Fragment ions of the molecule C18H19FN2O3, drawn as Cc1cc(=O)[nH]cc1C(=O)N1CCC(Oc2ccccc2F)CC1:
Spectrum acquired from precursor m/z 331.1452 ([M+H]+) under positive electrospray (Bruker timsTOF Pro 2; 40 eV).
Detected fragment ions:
mz,intensity,formula
331.1455,11,C18H20FN2O3+
219.1131,14,C12H15N2O2+
205.0974,18,C11H13N2O2+
196.1141,18,C11H15FNO+
179.0820,8,C9H11N2O2+
138.0556,24,
136.0399,100,C7H6NO2+
123.0683,13,
109.0521,22,C6H7NO+
108.0447,35,C6H6NO+
84.0809,70,C5H10N+
82.0652,11,C5H8N+
Collision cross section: 180.0
